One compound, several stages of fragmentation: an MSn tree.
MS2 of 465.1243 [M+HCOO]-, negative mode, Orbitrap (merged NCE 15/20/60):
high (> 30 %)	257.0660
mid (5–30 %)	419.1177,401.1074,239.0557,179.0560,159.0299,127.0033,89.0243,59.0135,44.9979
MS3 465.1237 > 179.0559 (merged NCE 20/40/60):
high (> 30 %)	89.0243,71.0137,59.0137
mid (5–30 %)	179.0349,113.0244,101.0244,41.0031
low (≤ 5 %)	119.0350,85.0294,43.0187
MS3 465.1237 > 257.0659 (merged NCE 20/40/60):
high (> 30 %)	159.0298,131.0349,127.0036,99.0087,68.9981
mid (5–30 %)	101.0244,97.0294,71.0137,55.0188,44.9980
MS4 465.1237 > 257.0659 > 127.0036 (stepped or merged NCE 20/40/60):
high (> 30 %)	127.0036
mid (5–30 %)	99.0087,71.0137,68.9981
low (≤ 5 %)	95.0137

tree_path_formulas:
C18H25O14- -(C12H14O8)-> C6H11O6-
C18H25O14- -(C7H12O7)-> C11H13O7- -(C6H10O3)-> C5H3O4-
Question: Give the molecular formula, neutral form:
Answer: C17H24O12
Question: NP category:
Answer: Terpenoids; Monoterpenoids
Question: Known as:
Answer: Sesamoside
Question: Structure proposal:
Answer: COC(=O)C1=COC(OC2OC(CO)C(O)C(O)C2O)C2C3(C)OC3C(O)C12O
Question: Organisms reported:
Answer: Sesamum angolense, Phlomoides tuberosa, Phlomoides rotata and 3 more
